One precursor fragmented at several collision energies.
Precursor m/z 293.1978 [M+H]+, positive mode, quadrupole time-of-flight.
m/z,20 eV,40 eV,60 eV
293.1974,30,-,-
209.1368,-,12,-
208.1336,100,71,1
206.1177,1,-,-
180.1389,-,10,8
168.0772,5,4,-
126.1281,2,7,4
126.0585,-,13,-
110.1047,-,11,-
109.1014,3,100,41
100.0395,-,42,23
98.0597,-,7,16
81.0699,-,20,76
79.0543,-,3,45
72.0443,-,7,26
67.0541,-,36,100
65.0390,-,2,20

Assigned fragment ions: 180.1389 C11H18NO+, 109.1014 C8H13+, 98.0597 C5H8NO+, 81.0699 C6H9+, 79.0543 C6H7+, 72.0443 C3H6NO+, 67.0541 C5H7+, 65.0390 C5H5+
Suggest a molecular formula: C15H24N4O2
Annotation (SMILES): CC1CC2(CCC2)CN1C(=O)CCc1nc(N(C)C)no1
